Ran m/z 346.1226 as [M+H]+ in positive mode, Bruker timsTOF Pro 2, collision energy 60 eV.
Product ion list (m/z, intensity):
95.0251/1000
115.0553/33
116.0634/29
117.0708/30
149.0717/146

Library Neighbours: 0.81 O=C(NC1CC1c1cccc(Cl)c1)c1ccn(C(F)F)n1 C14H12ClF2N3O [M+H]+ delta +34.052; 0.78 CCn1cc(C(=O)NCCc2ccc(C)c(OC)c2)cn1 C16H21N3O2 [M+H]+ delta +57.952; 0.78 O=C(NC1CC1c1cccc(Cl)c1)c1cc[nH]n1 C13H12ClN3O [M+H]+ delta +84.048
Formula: C17H19N3O3S
Fragments: 149.0717 C8H9N2O+; 115.0553 C9H7+; 95.0251 C4H3N2O+
Smiles: O=C(NCC1CS(=O)(=O)c2ccccc21)c1cnn(C2CCC2)c1
